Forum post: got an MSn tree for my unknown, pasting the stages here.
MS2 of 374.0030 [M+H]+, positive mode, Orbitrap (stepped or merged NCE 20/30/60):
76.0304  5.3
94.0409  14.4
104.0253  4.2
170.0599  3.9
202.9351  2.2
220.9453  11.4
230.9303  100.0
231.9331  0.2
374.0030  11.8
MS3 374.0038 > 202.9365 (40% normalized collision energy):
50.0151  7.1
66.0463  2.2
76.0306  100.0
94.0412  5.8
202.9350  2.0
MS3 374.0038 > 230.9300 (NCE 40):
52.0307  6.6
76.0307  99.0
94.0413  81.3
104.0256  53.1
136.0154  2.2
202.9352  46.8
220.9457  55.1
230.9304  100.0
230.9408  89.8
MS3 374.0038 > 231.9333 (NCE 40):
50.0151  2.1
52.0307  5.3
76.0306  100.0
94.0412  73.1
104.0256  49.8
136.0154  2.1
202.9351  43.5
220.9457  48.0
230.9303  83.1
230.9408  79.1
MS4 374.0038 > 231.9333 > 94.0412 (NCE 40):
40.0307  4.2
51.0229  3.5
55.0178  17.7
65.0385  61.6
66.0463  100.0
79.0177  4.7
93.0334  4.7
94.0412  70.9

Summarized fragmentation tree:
C17H13INO+ -(C11H9NO)-> C6H4I+
C17H13INO+ -(C10H9N)-> C7H4IO+
Formula:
C17H12INO
Title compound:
(4-iodophenyl)(4-phenyl-1H-pyrrol-3-yl)methanone
SMILES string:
O=C(c1ccc(I)cc1)c1c[nH]cc1-c1ccccc1
